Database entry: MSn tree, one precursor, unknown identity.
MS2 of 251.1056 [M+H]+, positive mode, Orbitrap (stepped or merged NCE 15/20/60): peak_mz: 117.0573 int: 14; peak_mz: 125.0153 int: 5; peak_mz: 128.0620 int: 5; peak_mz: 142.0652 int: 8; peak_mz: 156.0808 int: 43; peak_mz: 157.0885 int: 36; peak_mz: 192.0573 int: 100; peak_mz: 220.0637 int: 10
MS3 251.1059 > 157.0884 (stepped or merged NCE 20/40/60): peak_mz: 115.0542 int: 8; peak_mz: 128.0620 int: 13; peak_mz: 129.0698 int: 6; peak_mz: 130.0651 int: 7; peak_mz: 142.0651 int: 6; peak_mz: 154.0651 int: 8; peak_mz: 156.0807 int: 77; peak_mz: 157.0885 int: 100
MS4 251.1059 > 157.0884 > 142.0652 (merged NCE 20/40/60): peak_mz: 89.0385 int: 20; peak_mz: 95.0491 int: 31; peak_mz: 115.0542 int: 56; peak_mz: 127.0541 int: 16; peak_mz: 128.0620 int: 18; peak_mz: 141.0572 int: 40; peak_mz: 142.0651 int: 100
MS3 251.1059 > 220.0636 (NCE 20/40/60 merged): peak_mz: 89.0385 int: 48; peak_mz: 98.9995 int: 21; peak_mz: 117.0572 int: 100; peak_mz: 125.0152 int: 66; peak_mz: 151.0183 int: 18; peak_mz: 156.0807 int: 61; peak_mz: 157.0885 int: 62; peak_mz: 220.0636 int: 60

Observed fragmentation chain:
C12H16ClN4+ -(CH5N)-> C11H11ClN3+
Question: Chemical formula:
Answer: C12H15ClN4
Question: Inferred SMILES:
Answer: c1(C(C)NC)cn(-c2ccc(Cl)cc2C)nn1
Question: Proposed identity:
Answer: {1-[1-(4-chloro-2-methylphenyl)-1H-1,2,3-triazol-4-yl]ethyl}(methyl)amine
